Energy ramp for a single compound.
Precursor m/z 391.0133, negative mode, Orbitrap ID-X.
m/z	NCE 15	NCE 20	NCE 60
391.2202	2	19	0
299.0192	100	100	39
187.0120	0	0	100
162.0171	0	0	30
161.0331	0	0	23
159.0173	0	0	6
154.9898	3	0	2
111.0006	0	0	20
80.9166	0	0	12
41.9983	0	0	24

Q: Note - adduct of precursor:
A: [M-H]-
Q: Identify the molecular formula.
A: C15H12ClF3N2O3S
Q: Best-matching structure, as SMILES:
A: O=C(NCCS(=O)(=O)c1ccc(C(F)(F)F)cn1)c1ccc(Cl)cc1
